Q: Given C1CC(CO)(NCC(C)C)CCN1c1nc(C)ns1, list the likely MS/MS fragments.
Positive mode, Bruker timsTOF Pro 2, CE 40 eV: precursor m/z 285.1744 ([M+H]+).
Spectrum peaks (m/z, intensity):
Mass | Relative
----- | -----
87.0023 | 9
116.0535 | 17
128.0283 | 100
139.0874 | 16
144.0485 | 21
171.0593 | 18
194.0752 | 15
212.0861 | 37
CCS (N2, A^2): 164.6
